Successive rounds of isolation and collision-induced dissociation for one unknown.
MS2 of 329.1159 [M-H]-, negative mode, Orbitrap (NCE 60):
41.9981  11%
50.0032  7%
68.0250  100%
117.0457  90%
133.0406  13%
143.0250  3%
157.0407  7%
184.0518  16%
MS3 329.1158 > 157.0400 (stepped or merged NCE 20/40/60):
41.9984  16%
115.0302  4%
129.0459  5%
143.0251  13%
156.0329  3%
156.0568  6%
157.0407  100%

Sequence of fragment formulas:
C18H13N6O- -(C9H8N4)-> C9H5N2O-
Question: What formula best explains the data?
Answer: C18H14N6O
Question: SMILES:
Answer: O=C(Nc1ccc(-n2ccnc2)cc1)c1ccc(-n2cnnc2)cc1
